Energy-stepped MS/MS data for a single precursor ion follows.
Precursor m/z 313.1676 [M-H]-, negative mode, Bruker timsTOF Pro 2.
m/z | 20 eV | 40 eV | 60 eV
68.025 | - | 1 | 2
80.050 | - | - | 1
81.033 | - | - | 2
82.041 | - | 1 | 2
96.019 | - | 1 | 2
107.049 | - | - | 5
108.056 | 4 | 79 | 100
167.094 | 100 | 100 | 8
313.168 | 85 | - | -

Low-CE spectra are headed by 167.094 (C7H11N4O-); high-CE spectra are headed by 108.056 (C5H6N3-).
What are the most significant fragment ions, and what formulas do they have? 167.094 C7H11N4O-, 108.056 C5H6N3-. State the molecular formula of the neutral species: C17H22N4O2. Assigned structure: Cc1ccc(C)c(CC(=O)NCC2CCC(c3ncn[nH]3)O2)c1.
